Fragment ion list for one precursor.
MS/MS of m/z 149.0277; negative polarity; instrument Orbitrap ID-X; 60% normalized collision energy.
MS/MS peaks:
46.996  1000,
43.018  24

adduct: [M-H]-
fragments: 46.996 CH3S-
formula: C5H10O3S
class: Fatty Acyls
np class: Fatty acids / Fatty Acids and Conjugates / Hydroxy fatty acids
name: 2-Hydroxy-4-(methylthio)butyric acid
smiles: CSCCC(O)C(=O)O
